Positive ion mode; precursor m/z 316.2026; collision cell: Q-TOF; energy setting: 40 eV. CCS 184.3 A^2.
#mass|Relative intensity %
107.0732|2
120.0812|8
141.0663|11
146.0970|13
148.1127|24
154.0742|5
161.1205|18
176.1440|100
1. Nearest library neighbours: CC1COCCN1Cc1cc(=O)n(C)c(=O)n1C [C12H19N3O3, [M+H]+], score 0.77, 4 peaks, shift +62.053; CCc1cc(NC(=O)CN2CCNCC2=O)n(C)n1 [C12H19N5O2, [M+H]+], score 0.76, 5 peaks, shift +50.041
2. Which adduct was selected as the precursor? [M+H]+
3. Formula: C18H25N3O2
4. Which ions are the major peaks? 176.1440 C12H18N+, 161.1205 C11H15N+, 148.1127 C10H14N+
5. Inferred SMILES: CN(Cc1cc(=O)n(C)c(=O)n1C)c1ccc(C(C)(C)C)cc1
